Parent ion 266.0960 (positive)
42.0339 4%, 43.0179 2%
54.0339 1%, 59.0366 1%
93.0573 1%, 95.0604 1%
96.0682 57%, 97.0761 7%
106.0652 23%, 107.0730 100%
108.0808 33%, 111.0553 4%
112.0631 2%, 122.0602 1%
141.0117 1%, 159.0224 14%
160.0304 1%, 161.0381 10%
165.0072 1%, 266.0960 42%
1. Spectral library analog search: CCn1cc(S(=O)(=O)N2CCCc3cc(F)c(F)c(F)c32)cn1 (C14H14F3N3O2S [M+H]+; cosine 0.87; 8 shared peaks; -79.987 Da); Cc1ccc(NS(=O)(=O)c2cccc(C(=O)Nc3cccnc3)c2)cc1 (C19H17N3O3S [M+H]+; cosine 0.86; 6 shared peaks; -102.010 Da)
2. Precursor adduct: [M+H]+
3. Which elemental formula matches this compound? C12H15N3O2S
4. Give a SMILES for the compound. CN(c1ccccc1)S(=O)(=O)c1c(C)n[nH]c1C
5. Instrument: Orbitrap ID-X
6. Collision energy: NCE 30
